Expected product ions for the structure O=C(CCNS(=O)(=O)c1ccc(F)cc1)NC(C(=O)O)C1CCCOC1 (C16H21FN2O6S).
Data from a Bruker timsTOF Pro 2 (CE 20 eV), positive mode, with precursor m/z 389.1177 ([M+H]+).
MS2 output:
97.0650 10 C6H9O+
114.0917 18 C6H12NO+
115.0766 4 C6H11O2+
158.9920 2
160.0972 27 C7H14NO3+
188.0185 21
230.0294 3 C9H9FNO3S+
343.1133 100 C15H20FN2O4S+
371.1083 5 C16H20FN2O5S+
389.1187 60 C16H22FN2O6S+
Ion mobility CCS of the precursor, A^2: 267.7
